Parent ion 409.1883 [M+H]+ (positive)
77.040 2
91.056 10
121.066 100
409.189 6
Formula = C22H24N4O4
Fragments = 121.066 C8H9O+, 91.056 C7H7+
Diagnostic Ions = 91.056 = benzyl/tropylium, 77.040 = phenyl
Groups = methoxy; benzene ring; pyrimidine
Smiles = CCCc1nc2c3cc(OC)c(OC)cc3n(Cc3cccc(OC)c3)c(=O)n2n1
Instrument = Bruker timsTOF Pro 2
Collision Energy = 40 eV
Ccs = 202.8
